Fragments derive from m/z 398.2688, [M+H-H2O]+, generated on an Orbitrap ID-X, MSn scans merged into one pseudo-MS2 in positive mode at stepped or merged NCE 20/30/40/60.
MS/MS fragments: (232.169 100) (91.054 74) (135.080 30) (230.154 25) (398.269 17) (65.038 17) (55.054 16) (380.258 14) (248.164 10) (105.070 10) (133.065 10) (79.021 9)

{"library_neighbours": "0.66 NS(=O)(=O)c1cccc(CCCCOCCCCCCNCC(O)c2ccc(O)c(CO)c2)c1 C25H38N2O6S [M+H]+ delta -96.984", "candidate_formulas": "C23H39F2NOS (+0.1 ppm), C25H37NO4 (-0.4 ppm), C20H37F4NO3 (+2.7 ppm); 18 CHNOPSFCl formulas within 5 ppm", "formula": "C25H37NO4", "neutral_losses": "H2O (water) to 380.258", "groups": "phenol; alcohol; secondary amine; benzene ring", "smiles": "OCc1cc(C(O)CNCCCCCCOCCCCc2ccccc2)ccc1O", "name": "salmeterol"}
